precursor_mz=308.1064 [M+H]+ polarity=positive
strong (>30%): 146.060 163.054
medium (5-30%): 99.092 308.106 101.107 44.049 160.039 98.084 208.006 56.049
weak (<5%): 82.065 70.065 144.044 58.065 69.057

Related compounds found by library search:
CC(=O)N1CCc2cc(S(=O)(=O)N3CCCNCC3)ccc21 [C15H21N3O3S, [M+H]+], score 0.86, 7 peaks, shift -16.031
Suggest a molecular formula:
C14H17N3O3S
PRECURSOR_FORMULA:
C14H18N3O3S+
Can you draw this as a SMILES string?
O=c1[nH]ccc2c(S(=O)(=O)N3CCCNCC3)cccc12
What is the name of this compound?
Hydroxyfasudil
Instrument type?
Orbitrap ID-X
CE:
NCE 30%
